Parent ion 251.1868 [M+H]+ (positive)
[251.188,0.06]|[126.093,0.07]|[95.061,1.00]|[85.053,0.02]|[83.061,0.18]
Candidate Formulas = C13H22N4O (+0.6 ppm), C10H23FN4O2 (-3.9 ppm), C11H27N2O2P (-6.0 ppm), C12H26O5 (+6.0 ppm), C12H27ClN2O (-6.7 ppm)
Formula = C13H22N4O
Precursor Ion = C13H23N4O+
Fragments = 126.093 C7H12NO+, 95.061 C5H7N2+, 83.061 C4H7N2+
Smiles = C1CN(C2CC2)CC(CNCc2cncn2C)O1
Instrument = Bruker timsTOF Pro 2
Collision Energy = 20/40/60 eV combined
Ccs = 260.1
